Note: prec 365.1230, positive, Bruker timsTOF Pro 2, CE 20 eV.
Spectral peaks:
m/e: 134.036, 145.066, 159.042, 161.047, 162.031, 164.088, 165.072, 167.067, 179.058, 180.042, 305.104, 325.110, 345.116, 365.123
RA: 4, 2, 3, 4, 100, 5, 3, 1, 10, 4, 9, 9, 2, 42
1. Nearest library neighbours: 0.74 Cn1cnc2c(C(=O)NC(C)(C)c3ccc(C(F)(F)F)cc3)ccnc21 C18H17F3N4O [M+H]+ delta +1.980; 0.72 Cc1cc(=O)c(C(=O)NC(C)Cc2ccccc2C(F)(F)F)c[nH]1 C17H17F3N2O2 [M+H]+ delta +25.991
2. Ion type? [M+H]+
3. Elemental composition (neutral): C17H15F3N4O2
4. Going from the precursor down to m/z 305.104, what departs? F3H3
5. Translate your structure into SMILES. CC(Cc1ccccc1C(F)(F)F)NC(=O)c1ccc2[nH]c(=O)[nH]c2n1
6. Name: 2-oxo-N-{1-[2-(trifluoromethyl)phenyl]propan-2-yl}-1H,2H,3H-imidazo[4,5-b]pyridine-5-carboxamide
